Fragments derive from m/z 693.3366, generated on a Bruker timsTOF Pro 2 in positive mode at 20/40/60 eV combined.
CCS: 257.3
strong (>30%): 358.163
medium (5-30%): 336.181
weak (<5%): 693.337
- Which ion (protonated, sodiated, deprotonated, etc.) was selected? [2M+Na]+
- Mass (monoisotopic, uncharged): 335.1733
- What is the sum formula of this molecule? C18H25NO5
